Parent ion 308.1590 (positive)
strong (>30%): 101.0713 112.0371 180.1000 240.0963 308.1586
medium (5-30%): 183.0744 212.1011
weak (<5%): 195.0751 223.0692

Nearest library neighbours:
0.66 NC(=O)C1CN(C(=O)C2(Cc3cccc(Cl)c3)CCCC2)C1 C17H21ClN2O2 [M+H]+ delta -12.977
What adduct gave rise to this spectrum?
[M+H]+
Computed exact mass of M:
307.1508
Predicted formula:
C13H20F3N3O2
For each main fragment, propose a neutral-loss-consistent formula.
240.0963 C8H13F3N3O2+, 212.1011 C7H13F3N3O+, 180.1000 C8H13F3N+, 112.0371 C3H5F3N+, 101.0713 C4H9N2O+
Deduced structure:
C(N(CC(=O)N1CCNC(=O)C1)CC1CCC1)C(F)(F)F
Name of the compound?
4-{2-[(cyclobutylmethyl)(2,2,2-trifluoroethyl)amino]acetyl}piperazin-2-one
Which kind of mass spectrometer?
Bruker timsTOF Pro 2
Energy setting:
20 eV
Collision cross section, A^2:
169.3
